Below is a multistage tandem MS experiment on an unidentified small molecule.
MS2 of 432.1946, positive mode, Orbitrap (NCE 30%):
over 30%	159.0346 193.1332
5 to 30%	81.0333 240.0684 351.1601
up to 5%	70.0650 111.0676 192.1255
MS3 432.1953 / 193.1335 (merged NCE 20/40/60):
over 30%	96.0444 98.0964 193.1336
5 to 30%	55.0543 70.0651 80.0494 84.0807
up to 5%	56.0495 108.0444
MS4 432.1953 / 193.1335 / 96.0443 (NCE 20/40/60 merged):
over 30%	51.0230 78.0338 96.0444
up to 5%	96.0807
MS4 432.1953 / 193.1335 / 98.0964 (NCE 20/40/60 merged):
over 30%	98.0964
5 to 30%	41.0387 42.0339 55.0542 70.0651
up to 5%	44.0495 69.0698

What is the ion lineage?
C22H30N3O4S+, minus C11H13NO3S gives C11H17N2O+, minus C6H11N gives C5H6NO+
C22H30N3O4S+, minus C11H13NO3S gives C11H17N2O+, minus C5H5NO gives C6H12N+
ADDUCT	[M+H]+
FORMULA	C22H29N3O4S
CLASS	Organic oxygen compounds > Organooxygen compounds > Ethers
SMILES	O=C(C[S+]([O-])Cc1ccco1)NCC=CCOc1cc(CN2CCCCC2)ccn1
NAME	lafutidine
